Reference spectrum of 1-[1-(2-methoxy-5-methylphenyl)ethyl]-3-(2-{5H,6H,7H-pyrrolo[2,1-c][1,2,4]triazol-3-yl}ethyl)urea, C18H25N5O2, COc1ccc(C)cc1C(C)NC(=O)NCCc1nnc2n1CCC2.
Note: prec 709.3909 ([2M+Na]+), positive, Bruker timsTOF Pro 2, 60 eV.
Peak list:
+++ (over 30%): 175.0951 [C7H12N4Na+] 201.0745 [C8H10N4NaO+] 366.1904 [C18H25N5NaO2+]
+ (up to 5%): 153.1113 159.0671 [C8H7N4+]
Collision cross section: 258.7
